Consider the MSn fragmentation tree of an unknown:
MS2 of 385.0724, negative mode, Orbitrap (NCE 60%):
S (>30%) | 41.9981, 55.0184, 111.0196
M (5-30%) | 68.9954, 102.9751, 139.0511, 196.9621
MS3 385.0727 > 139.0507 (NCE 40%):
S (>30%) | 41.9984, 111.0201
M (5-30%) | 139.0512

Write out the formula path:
C17H19Cl2N2O4- -(C11H12Cl2O2)-> C6H7N2O2-
What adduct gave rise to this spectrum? [M-H]-. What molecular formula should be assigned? C17H20Cl2N2O4. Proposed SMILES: COC(=O)C(C)CNC(=O)C1CCCN1C(=O)c1cc(Cl)cc(Cl)c1.
